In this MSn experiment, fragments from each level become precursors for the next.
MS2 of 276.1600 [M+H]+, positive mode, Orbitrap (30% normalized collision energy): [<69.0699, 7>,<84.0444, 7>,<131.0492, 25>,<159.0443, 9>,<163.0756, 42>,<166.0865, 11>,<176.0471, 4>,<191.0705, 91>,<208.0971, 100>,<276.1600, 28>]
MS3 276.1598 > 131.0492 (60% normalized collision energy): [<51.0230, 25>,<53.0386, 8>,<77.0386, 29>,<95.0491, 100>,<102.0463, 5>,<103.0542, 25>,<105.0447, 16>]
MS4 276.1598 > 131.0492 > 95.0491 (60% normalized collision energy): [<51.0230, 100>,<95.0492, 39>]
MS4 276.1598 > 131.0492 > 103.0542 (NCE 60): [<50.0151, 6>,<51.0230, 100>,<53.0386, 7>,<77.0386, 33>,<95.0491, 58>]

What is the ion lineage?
C16H22NO3+ -(C7H15NO2)-> C9H7O+ -(C3)-> C6H7O+
C16H22NO3+ -(C7H15NO2)-> C9H7O+ -(CO)-> C8H7+
FORMULA: C16H21NO3
CLASS: Pyrrolidines / Phenylpyrrolidines
SMILES: c1cc(OC)c(OC2CCCC2)cc1C1CNC(=O)C1
NAME: Rolipram
